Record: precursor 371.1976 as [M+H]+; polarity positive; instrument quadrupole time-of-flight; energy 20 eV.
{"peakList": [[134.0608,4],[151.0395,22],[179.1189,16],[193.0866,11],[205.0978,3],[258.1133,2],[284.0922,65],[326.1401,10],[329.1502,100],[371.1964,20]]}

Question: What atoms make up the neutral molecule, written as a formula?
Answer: C21H26N2O4
Question: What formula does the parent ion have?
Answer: C21H27N2O4+
Question: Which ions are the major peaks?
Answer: 329.1502 C18H21N2O4+, 284.0922 C16H14NO4+, 193.0866 C11H13O3+, 179.1189 C10H15N2O+, 151.0395 C8H7O3+
Question: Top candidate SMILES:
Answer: CCNC(=O)c1ccc(C)c(NC(=O)c2ccc(OC)cc2OC(C)C)c1
